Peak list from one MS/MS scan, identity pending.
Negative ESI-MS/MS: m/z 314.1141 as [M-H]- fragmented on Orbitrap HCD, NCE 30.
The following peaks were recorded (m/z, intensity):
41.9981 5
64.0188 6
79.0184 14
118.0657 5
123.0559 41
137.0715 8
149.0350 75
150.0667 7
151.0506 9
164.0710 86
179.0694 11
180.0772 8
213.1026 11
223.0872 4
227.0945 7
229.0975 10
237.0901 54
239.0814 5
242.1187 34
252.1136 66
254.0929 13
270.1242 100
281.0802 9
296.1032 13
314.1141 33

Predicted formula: C16H17N3O4
What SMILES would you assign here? Cc1n[nH]c(=O)c(C(=O)N(C)Cc2ccc(C(=O)O)cc2)c1C
